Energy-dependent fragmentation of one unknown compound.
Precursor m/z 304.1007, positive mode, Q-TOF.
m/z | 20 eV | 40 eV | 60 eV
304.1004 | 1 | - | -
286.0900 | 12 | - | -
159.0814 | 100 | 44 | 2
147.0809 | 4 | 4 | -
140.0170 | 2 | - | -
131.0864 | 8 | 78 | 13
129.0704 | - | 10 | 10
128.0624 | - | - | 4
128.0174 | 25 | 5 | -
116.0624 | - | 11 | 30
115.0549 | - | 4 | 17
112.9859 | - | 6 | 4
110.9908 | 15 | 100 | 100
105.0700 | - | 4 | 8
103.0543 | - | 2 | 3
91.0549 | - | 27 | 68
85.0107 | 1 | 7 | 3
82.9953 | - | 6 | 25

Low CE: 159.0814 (C11H11O+) most intense. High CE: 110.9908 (C5H3OS+) most intense.
{"adduct": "[M+H]+", "fragments": "286.0900 C16H16NO2S+, 159.0814 C11H11O+, 131.0864 C10H11+, 129.0704 C10H9+, 128.0174 C5H6NOS+, 116.0624 C9H8+, 115.0549 C9H7+, 110.9908 C5H3OS+", "formula": "C16H17NO3S", "smiles": "Cc1ccccc1CC(CNC(=O)c1ccsc1)C(=O)O"}
